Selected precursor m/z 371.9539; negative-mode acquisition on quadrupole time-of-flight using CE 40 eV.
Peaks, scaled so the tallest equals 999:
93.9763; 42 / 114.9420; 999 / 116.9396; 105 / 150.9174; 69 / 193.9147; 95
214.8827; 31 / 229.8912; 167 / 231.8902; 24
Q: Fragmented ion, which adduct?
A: [M-H]-
Q: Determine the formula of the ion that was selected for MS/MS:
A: C11H12Cl2NO5S2-
Q: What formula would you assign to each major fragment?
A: 229.8912 C4H2Cl2NO2S2-, 193.9147 C4HClNO2S2-, 150.9174 C4HCl2S-, 114.9420 C4ClS-
Q: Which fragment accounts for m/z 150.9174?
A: C4HCl2S-
Q: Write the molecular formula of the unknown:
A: C11H13Cl2NO5S2
Q: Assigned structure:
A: O=C(O)C(CC1CCOC1)NS(=O)(=O)c1cc(Cl)sc1Cl
